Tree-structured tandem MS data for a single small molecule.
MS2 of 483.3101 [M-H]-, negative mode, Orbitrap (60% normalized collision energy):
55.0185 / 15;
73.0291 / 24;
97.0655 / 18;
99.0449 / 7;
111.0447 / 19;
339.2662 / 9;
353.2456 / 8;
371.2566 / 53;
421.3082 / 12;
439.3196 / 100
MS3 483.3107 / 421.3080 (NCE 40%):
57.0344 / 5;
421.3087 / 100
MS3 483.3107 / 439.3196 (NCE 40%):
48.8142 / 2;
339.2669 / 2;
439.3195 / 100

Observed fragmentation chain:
C30H43O5-, minus CH2O3 gives C29H41O2-
C30H43O5-, minus CO2 gives C29H43O3-
formula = C30H44O5
class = Prenol lipids / Triterpenoids
name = (24E)-3-Oxolanosta-8,24-diene-21,26-dioic acid
smiles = CC(=CCCC(C(=O)O)C1CCC2(C)C3=C(CCC12C)C1(C)CCC(=O)C(C)(C)C1CC3)C(=O)O
